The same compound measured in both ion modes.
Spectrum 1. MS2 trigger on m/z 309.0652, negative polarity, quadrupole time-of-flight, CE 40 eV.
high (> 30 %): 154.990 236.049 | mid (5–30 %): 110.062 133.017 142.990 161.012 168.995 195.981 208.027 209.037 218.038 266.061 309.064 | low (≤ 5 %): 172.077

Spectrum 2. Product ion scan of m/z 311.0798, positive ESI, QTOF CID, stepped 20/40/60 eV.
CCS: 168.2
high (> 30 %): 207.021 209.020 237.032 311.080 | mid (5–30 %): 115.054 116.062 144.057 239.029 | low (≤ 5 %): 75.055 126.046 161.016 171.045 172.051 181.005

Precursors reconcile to 310.0725 from 309.0652 as [M-H]-; 310.0725 from 311.0798 as [M+H]+.
Formula	C14H15ClN2O4
Fragments	from the [M-H]- precursor, 266.061 C13H13ClNO3-; 236.049 C12H11ClNO2-; 218.038 C12H9ClNO-; 154.990 C7H4ClO2-; 110.062 C6H8NO-
Smiles	CN1C(=O)NC2c3cc(Cl)cc(O)c3OC13CCOCC23
